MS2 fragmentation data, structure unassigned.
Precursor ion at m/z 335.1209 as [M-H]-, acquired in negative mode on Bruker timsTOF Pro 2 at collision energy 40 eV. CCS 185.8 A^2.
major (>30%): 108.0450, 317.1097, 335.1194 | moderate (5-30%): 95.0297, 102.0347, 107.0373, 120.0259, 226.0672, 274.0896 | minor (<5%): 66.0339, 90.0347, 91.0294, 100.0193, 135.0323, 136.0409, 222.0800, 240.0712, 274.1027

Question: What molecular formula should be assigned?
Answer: C20H17FN2O2
Question: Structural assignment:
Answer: c1(C(NC(=O)c2ccc(C)[nH]c2=O)c2ccc(F)cc2)ccccc1
Question: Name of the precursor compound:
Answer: N-[(4-fluorophenyl)(phenyl)methyl]-6-methyl-2-oxo-1,2-dihydropyridine-3-carboxamide
